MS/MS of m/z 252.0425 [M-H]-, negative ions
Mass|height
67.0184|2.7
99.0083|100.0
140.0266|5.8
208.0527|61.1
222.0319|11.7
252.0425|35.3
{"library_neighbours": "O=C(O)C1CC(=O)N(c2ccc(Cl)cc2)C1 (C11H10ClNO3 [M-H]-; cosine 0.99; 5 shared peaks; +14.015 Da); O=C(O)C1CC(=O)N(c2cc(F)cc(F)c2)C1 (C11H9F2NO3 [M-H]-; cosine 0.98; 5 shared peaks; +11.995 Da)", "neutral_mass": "253.0506", "candidate_formulas": "C7H13Cl2N5O (+0.2 ppm), C10H8FN3O4 (-0.4 ppm), C11H12NO4P (-2.4 ppm), C12H12ClNO3 (-3.1 ppm); 13 CHNOPSFCl formulas within 5 ppm", "formula": "C12H12ClNO3", "fragments": "222.0319 C11H9ClNO2-, 208.0527 C11H11ClNO-, 99.0083 C4H3O3-", "smiles": "Cc1ccc(Cl)cc1N1CC(C(=O)O)CC1=O", "instrument": "Orbitrap ID-X", "collision_energy": "20% (normalized)"}
